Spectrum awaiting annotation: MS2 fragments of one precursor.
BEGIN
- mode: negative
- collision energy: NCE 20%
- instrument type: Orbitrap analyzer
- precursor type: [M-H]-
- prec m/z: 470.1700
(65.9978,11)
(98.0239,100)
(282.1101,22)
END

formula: C25H24F3N3O3
smiles: COC(=O)C1=C(N)N(c2cccc(C(F)(F)F)c2)C2=C(C(=O)CC(C)(C)C2)C1c1cccnc1
